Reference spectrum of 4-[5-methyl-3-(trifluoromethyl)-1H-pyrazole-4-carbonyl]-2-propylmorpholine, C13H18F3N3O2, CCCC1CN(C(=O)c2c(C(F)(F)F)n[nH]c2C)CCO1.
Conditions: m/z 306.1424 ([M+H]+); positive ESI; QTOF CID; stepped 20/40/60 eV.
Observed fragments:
177.0274 (100), 130.1230 (51), 306.1429 (16), 134.0355 (11), 101.0201 (10), 157.0212 (9), 286.1362 (8), 75.0046 (5), 134.0213 (3), 115.9950 (3), 159.0369 (3), 221.0537 (2)
